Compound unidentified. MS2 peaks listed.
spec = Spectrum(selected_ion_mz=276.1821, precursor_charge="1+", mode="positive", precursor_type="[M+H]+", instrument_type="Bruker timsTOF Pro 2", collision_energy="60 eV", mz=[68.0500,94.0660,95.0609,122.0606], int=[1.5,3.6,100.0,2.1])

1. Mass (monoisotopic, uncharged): 275.1746
2. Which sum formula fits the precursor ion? C14H22N5O+
3. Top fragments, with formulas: 95.0609 C5H7N2+, 94.0660 C6H8N+
4. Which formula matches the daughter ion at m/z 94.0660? C6H8N+
5. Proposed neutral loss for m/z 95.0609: C9H15N3O
6. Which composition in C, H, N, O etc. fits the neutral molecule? C14H21N5O
7. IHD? 7
8. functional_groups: tertiary amine, piperidine, pyrazole
9. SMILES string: Cc1nnc(C2CCCN(Cc3ccnn3C)C2C)o1
